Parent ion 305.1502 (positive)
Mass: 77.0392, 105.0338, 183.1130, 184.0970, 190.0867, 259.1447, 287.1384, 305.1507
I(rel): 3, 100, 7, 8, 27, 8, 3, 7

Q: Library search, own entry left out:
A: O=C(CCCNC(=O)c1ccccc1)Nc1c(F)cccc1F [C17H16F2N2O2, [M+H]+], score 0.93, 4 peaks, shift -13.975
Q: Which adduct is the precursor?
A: [M+H]+
Q: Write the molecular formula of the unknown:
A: C16H20N2O4
Q: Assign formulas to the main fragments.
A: 259.1447 C15H19N2O2+, 190.0867 C11H12NO2+, 184.0970 C9H14NO3+, 183.1130 C9H15N2O2+, 105.0338 C7H5O+
Q: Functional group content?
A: carboxylic acid; amide; benzene ring
Q: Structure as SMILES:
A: O=C(CCCNC(=O)c1ccccc1)NC(C(=O)O)C1CC1
Q: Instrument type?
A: Bruker timsTOF Pro 2
Q: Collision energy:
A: 20 eV
Q: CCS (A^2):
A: 175.9
